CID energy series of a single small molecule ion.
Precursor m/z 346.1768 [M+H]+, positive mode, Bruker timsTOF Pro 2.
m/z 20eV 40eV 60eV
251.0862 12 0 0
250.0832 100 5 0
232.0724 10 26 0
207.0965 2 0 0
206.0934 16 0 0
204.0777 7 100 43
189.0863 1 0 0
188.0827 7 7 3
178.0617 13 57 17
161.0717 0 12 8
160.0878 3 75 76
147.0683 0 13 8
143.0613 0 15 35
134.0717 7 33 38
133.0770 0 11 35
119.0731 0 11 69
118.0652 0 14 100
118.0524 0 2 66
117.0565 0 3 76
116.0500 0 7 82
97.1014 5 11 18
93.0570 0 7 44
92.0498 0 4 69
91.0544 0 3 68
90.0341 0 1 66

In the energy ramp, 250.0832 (C11H12N3O4+) starts as the base peak and 118.0652 (C8H8N+) ends as it.
FRAGMENTS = 250.0832 C11H12N3O4+; 232.0724 C11H10N3O3+; 206.0934 C10H12N3O2+; 204.0777 C10H10N3O2+; 178.0617 C8H8N3O2+; 147.0683 C9H9NO+; 134.0717 C7H8N3+; 119.0731 C8H9N+
FORMULA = C18H23N3O4
NAME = 2-[(3-methylcyclohexyl)oxy]-N-[3-(5-oxo-4,5-dihydro-1,2,4-oxadiazol-3-yl)phenyl]propanamide
SMILES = CC1CCCC(OC(C)C(=O)Nc2cccc(-c3noc(=O)[nH]3)c2)C1
